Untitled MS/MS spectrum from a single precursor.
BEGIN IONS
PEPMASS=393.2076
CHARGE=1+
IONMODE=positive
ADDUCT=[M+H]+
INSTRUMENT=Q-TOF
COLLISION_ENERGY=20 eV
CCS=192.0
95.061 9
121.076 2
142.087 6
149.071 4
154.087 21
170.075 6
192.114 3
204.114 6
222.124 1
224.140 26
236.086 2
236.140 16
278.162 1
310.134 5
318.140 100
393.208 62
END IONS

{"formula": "C18H28N6O2S", "smiles": "COCCN1C(=O)CC(CNc2nc(C(C)(C)C)ns2)C1c1cnn(C)c1"}
